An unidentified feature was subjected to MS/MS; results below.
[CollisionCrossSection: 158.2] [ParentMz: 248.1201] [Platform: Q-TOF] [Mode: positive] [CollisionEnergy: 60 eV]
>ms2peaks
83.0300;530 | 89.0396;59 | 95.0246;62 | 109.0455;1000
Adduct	[M+H]+
Formula	C13H14FN3O
Smiles	C(C)n1cc(C(=O)NCc2ccc(F)cc2)cn1
